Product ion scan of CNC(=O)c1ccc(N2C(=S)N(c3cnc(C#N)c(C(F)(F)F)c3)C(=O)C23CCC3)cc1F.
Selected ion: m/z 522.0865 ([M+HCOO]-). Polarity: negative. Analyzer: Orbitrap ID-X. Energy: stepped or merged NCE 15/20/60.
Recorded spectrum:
44.998(32) 114.035(11)[C8H4N-] 142.030(8) 167.063(10)[C8H8FN2O-] 193.078(8)[C10H10FN2O-] 249.104(100) 297.005(15) 337.070(53) 371.020(11) 437.068(33) 476.079(33)[C21H14F4N5O2S-] 478.095(96)[C21H16F4N5O2S-]
